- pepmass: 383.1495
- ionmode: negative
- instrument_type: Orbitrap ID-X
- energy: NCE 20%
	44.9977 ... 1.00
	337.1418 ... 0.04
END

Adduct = [M+HCOO]-
Neutral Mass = 338.1510
Formula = C16H23ClN4O2
Precursor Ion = C17H24ClN4O4-
Groups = urea; piperidine; pyrrolidine; pyrazole; aryl chloride
Smiles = O=C(NC1CCOCC1)N1C2CCC1CC(n1cc(Cl)cn1)C2
